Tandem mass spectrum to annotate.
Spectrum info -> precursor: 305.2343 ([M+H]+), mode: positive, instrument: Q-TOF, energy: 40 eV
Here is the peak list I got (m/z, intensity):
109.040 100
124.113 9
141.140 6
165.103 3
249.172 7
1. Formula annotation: C17H28N4O
2. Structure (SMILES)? Cc1c(C(=O)NC2CCN3CCCCC23)cnn1C(C)(C)C
